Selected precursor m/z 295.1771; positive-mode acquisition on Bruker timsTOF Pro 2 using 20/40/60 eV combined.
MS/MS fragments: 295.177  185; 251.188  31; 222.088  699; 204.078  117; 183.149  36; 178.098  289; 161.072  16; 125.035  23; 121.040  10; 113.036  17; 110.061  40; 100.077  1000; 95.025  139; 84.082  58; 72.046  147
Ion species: [M+H]+
Molecular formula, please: C14H22N4O3
Which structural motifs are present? carboxylic acid, urea, piperidine, pyrazole
What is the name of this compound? 1-[1-(diethylcarbamoyl)piperidin-4-yl]-1H-pyrazole-3-carboxylic acid
Top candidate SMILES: CCN(CC)C(=O)N1CCC(n2ccc(C(=O)O)n2)CC1
